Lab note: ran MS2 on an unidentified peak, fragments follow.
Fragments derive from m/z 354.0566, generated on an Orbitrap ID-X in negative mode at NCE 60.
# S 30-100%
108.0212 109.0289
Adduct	[M+Cl]-
Formula	C16H17NO4S
Smiles	CN(CC1COc2ccccc2O1)C(C(=O)O)c1ccsc1
